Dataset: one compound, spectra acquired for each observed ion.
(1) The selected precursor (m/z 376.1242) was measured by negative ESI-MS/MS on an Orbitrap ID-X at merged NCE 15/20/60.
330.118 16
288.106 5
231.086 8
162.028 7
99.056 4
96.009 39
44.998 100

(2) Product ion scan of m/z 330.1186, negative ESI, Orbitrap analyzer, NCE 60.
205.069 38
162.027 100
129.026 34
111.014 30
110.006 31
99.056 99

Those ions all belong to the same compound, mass 331.1260 from 376.1242 as [M+HCOO]-; 331.1259 from 330.1186 as [M-H]-.
Question: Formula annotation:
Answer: C13H16F3N5O2
Question: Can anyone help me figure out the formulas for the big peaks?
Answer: from the [M-H]- precursor, 99.056 C4H7N2O-
Question: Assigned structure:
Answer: CC(=O)NCC(=O)N1CCN(c2cc(C(F)(F)F)ncn2)CC1
